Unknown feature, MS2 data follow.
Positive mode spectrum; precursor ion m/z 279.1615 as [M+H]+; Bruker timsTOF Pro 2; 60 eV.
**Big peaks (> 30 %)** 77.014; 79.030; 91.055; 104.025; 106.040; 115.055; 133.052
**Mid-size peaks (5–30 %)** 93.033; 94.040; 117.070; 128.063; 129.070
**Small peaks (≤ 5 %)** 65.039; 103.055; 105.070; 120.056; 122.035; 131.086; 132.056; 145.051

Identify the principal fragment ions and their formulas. 106.040 C5H4N3+, 91.055 C7H7+, 77.014 C4HN2+
What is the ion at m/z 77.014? C4HN2+
What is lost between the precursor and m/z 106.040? C12H15N
Key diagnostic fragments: 91.055 = benzyl/tropylium
Write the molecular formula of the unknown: C17H18N4
Molecular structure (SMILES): CC1CC(c2ccccc2)CCN1c1cnc(C#N)cn1
